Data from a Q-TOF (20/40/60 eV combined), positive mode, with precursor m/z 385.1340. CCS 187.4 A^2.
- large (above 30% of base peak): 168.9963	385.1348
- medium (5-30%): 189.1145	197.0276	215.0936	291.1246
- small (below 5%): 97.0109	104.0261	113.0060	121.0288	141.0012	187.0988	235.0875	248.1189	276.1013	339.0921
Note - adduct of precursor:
[M+H]+
Write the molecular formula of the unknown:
C19H20N4O3S
Structural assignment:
CCS(=O)(=O)c1ccccc1C(=O)Nc1cccc(-c2nnc(C)n2C)c1
